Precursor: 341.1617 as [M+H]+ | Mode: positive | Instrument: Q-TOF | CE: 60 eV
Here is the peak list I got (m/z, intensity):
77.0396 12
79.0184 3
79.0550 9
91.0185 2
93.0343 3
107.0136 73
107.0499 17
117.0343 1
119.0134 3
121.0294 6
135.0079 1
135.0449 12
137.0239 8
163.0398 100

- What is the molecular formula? C18H20N4O3
- Functional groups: amide, benzene ring
- Compound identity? 1-(2,3-dihydro-1,4-benzodioxine-5-carbonyl)-4-(pyridazin-3-yl)-1,4-diazepane
- Give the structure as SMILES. O=C(c1cccc2c1OCCO2)N1CCCN(c2cccnn2)CC1
